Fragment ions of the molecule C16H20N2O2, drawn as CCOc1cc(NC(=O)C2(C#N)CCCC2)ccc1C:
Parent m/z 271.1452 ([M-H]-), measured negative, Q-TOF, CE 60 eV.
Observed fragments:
M/Z	94.0660	92.0510	66.0360
relative abundance	15	100	24
label	C6H8N-	C6H6N-	C4H4N-
Ion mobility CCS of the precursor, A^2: 173.9
